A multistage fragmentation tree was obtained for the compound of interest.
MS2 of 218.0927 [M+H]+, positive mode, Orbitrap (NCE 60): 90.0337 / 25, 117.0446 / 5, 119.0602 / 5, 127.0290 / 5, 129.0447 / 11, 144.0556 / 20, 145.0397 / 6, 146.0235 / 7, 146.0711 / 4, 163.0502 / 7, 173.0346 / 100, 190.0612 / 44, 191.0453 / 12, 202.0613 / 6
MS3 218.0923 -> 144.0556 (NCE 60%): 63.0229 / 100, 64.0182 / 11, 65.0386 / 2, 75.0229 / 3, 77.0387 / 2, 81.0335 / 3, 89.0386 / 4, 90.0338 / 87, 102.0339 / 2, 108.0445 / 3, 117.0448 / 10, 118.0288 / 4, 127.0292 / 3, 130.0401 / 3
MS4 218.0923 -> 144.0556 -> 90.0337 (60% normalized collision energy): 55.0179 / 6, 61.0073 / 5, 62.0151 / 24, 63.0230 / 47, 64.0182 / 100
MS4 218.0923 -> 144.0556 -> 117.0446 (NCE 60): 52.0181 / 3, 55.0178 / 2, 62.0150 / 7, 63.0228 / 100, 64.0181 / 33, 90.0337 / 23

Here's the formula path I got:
C11H12N3O2+ -(C3H6O2)-> C8H6N3+ -(C2H2N2)-> C6H4N+
C11H12N3O2+ -(C3H6O2)-> C8H6N3+ -(CHN)-> C7H5N2+
Question: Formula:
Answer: C11H11N3O2
Question: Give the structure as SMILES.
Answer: CCNc1ncnc2cc(C(=O)O)ccc12
